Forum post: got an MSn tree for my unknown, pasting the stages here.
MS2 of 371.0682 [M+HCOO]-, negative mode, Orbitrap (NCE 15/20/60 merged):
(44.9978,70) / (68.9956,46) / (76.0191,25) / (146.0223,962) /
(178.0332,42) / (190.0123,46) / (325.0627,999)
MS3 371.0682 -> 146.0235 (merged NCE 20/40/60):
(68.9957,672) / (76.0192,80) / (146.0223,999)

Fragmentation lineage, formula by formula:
C16H14F3N2O3S- -(C10H11NO3S)-> C6H3F3N-
- Deduce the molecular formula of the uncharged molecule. C15H13F3N2OS
- Please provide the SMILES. C(F)(F)(F)c1ccc(C(=O)NCC2(c3ccsc3)CC2)cn1
